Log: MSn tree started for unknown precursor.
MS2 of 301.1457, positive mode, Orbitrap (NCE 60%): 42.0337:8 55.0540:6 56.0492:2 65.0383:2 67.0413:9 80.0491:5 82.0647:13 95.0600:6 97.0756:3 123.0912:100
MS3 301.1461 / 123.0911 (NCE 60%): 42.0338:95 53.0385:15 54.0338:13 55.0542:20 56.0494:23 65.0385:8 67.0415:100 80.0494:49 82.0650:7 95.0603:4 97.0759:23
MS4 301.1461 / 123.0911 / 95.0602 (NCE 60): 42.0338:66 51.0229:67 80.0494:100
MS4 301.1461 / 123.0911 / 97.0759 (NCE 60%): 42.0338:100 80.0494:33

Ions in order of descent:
C16H18FN4O+, minus C9H7FN2O gives C7H11N2+, minus C2H4 gives C5H7N2+
C16H18FN4O+, minus C9H7FN2O gives C7H11N2+, minus C2H2 gives C5H9N2+
- Adduct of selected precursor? [M+H]+
- Suggest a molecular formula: C16H17FN4O
- Structure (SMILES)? Cc1cc(C)n(C(C)c2nc(-c3ccc(F)c(C)c3)no2)n1
